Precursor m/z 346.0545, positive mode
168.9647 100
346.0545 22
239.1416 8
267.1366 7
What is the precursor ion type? [M+H]+. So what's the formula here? C16H16BrN3O. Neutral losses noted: Br (a bromine radical) to 267.1366. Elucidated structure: Cc1nc(C)c2c(n1)N(Cc1ccc(Br)cc1)C(=O)CC2. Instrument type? Orbitrap ID-X. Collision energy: NCE 45%.
